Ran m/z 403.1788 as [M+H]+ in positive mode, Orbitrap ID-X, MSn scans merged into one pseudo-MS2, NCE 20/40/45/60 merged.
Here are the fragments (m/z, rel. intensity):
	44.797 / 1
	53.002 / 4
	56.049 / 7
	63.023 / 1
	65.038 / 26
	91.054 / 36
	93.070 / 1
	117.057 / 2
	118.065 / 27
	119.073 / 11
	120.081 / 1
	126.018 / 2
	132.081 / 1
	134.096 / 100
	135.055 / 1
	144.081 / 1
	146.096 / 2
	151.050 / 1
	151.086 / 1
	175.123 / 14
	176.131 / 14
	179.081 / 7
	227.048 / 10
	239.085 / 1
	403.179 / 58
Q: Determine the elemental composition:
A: C20H26N4O3S
Q: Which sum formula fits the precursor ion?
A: C20H27N4O3S+
Q: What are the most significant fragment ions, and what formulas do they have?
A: 134.096 C9H12N+, 118.065 C8H8N+, 91.054 C7H7+
Q: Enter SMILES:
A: C1CCN(C)C(=O)c2cc(S(=O)(=O)N3CCN(c4ccccc4C)CC3)cn21
Q: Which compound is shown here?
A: 2-METHYL-8-{[4-(2-METHYLPHENYL)PIPERAZIN-1-YL]SULFONYL}-1H,2H,3H,4H,5H-PYRROLO[1,2-A][1,4]DIAZEPIN-1-ONE
